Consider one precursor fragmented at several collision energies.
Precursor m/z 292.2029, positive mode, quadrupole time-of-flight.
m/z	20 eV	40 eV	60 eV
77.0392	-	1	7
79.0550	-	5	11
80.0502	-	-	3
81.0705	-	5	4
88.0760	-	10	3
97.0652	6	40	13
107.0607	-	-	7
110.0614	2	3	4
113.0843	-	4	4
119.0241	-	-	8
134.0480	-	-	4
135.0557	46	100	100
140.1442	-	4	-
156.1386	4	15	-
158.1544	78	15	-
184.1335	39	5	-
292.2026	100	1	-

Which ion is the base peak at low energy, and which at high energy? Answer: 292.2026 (C16H26N3O2+) and 135.0557 (C7H7N2O+), respectively.
Adduct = [M+H]+
Fragments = 184.1335 C10H18NO2+; 158.1544 C9H20NO+; 156.1386 C9H18NO+; 135.0557 C7H7N2O+; 97.0652 C6H9O+; 88.0760 C4H10NO+; 79.0550 C6H7+
Formula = C16H25N3O2
Smiles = CCCN(CC1CCCCO1)C(=O)Nc1ccncc1C
